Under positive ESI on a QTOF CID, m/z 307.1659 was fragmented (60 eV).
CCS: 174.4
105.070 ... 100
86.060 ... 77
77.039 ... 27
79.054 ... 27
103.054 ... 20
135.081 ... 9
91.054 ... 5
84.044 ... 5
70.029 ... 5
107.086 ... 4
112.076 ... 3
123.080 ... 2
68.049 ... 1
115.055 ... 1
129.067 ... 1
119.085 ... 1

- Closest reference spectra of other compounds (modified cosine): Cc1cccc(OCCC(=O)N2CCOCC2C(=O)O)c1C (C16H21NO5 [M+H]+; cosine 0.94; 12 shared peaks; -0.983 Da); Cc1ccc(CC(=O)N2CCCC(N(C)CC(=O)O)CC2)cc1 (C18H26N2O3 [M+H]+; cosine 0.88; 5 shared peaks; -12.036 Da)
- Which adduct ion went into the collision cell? [M+H]+
- What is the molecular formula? C16H22N2O4
- Precursor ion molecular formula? C16H23N2O4+
- What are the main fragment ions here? 135.081 C9H11O+; 105.070 C8H9+; 103.054 C8H7+; 91.054 C7H7+; 86.060 C4H8NO+; 84.044 C4H6NO+; 79.054 C6H7+; 77.039 C6H5+
- Enter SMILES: Cc1cccc(OCCC(=O)N2CCOC(C(N)=O)C2)c1C
